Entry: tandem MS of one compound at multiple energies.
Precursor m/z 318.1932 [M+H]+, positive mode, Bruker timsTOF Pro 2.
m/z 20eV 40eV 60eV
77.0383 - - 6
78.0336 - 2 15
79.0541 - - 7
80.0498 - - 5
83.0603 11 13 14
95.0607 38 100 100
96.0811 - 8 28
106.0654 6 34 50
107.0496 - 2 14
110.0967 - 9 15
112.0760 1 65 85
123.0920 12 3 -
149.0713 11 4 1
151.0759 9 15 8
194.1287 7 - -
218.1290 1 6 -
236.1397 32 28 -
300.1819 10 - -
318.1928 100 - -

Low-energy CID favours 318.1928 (C16H24N5O2+), whereas high-energy CID favours 95.0607 (C5H7N2+).
Formula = C16H23N5O2
Smiles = C1CC1c1noc(CC2(O)CCCN(Cc3nccn3C)C2)n1
